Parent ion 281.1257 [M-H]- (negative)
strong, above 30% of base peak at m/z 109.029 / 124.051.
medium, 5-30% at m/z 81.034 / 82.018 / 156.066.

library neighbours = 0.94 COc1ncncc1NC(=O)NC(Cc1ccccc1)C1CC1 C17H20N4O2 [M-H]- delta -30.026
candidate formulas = C12H18N4O4 (+0.6 ppm), C15H17F3N2 (-5.0 ppm), C10H23N2O5P (-5.3 ppm), C11H21F2N2O2P (+7.5 ppm); 19 CHNOPSFCl formulas within 10 ppm
formula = C12H18N4O4
fragments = 156.066 C7H10NO3-, 124.051 C5H6N3O-, 109.029 C6H5O2-, 82.018 C3H2N2O-, 81.034 C5H5O-
groups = alcohol, methoxy, urea, pyrimidine
smiles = COc1cncnc1NC(=O)NCC1(O)CCOCC1
instrument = Bruker timsTOF Pro 2
collision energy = stepped 20/40/60 eV
ccs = 167.4
